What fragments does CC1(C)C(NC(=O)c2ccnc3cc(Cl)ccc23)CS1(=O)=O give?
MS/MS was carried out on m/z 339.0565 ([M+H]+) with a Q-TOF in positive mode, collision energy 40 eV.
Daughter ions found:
"143.0728","13"
"163.0194","100"
"177.0349","9"
"178.0424","61"
"190.0435","5"
"205.0528","14" = C11H10ClN2+
"206.0741","7"
"207.0329","19" = C10H8ClN2O+
"247.0993","11" = C14H16ClN2+
CCS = 180.6
